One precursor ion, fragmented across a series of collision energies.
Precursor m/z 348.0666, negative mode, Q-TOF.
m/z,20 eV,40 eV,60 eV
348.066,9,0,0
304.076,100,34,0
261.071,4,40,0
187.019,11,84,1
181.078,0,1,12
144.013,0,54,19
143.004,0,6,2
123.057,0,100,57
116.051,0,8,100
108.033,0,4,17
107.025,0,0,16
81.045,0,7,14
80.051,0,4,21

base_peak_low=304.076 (C14H14N3O3S-); base_peak_high=116.051 (C8H6N-)
- Precursor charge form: [M-H]-
- Exercise: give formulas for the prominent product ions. 304.076 C14H14N3O3S-, 261.071 C13H13N2O2S-, 187.019 C6H7N2O3S-, 144.013 C5H6NO2S-, 123.057 C6H7N2O-, 116.051 C8H6N-, 108.033 C5H4N2O-, 107.025 C5H3N2O-
- Which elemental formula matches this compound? C15H15N3O5S
- Top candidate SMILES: Cn1cc(S(=O)(=O)N2CC(C(=O)O)c3ccccc32)cc1C(N)=O
